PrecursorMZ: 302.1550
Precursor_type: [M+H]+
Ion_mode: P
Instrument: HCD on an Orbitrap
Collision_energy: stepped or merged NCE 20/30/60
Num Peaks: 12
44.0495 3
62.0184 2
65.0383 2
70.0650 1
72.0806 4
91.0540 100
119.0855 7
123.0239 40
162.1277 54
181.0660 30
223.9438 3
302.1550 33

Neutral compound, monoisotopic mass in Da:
301.1478
Proposed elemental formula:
C18H20FNO2
Detected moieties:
ester, tertiary amine, benzene ring, aryl fluoride
Give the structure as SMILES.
CC(CN(C)Cc1ccccc1)OC(=O)c1ccc(F)cc1
